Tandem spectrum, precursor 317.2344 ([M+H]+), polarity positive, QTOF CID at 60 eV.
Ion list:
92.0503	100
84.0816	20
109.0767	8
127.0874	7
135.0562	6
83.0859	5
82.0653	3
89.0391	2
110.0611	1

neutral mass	316.2263
precursor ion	C18H29N4O+
fragments	135.0562 C7H7N2O+, 127.0874 C6H11N2O+, 109.0767 C6H9N2+, 92.0503 C6H6N+, 84.0816 C5H10N+
diagnostic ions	84.0816 = tetrahydropyridinium (piperidine type)
formula	C18H28N4O
rdbe	7
groups	tertiary amine; urea; pyridine; piperidine
smiles	O=C(NCc1ccccn1)NC1CCN(C2CCCCC2)CC1
